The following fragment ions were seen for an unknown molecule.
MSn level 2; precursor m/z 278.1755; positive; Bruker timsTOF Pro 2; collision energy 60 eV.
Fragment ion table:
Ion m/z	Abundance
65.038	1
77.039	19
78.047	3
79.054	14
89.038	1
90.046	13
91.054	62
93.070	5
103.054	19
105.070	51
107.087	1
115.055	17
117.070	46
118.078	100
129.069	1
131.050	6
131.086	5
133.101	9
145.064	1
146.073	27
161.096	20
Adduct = [M+H]+
Precursor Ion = C16H24NO3+
Fragments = 161.096 C11H13O+; 146.073 C10H10O+; 133.101 C10H13+; 118.078 C9H10+; 117.070 C9H9+; 115.055 C9H7+; 79.054 C6H7+; 77.039 C6H5+
Formula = C16H23NO3
Groups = carboxylic acid, amide, benzene ring
Smiles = CC(C)C(NC(=O)c1ccc(C(C)(C)C)cc1)C(=O)O
Name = 2-[(4-tert-butylphenyl)formamido]-3-methylbutanoic acid
